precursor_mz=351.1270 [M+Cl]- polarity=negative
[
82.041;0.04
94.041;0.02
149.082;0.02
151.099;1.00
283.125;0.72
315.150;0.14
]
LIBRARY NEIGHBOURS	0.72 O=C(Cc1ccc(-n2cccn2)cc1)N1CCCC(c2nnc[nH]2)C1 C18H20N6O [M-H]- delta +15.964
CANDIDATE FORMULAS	C13H24N4O3S (+2.2 ppm), C8H25ClN8OS (+4.9 ppm), C10H26Cl2N6O (+9.8 ppm), C11H23F3N4OS (+9.9 ppm); 35 CHNOPSFCl formulas within 10 ppm
FORMULA	C13H24N4O3S
PRECURSOR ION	C13H24ClN4O3S-
SMILES	COC(CS(=O)(=O)N1CCCC(c2nnc[nH]2)C1)C(C)C
NAME	1-(2-methoxy-3-methylbutanesulfonyl)-3-(4H-1,2,4-triazol-3-yl)piperidine
INSTRUMENT	Bruker timsTOF Pro 2
COLLISION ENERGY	stepped 20/40/60 eV
CCS	178.1
